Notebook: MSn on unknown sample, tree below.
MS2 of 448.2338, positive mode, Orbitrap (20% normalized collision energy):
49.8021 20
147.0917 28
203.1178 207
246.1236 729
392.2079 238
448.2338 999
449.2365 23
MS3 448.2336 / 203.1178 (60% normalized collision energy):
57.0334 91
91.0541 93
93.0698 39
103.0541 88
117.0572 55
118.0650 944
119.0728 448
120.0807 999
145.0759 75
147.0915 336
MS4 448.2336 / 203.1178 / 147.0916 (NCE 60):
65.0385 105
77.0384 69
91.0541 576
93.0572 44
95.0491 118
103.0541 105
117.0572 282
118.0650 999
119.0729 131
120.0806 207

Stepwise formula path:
C25H30N5O3+, minus C13H15N3O2 gives C12H15N2O+, minus C3H4O gives C9H11N2+
Q: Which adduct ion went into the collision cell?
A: [M+H]+
Q: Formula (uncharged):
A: C25H29N5O3
Q: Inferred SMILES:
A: CCC(=O)N1CCc2cc(N3CC(C(=O)N4CCN(c5ccccn5)CC4)CC3=O)ccc21
Q: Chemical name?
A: 1-(1-PROPANOYL-2,3-DIHYDRO-1H-INDOL-5-YL)-4-[4-(PYRIDIN-2-YL)PIPERAZINE-1-CARBONYL]PYRROLIDIN-2-ONE
